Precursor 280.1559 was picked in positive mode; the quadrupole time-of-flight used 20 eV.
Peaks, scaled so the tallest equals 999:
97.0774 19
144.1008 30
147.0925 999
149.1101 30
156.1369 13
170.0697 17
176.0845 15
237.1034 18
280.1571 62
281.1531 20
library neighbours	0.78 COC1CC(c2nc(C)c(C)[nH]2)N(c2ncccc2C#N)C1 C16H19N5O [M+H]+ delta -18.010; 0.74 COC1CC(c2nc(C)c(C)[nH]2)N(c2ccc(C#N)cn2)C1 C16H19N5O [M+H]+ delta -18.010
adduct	[M+H-CH3OH]+
candidate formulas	C17H21N5O (+0.7 ppm), C15H26N3O2P (-4.6 ppm), C16H25NO5 (+5.0 ppm), C14H27F2NO2S (+5.7 ppm); 20 CHNOPSFCl formulas within 10 ppm
formula	C17H21N5O
groups	methoxy, nitrile, pyridine, pyrrolidine, imidazole
smiles	COC1CC(c2nc(C)c(C)[nH]2)N(c2nccc(C)c2C#N)C1
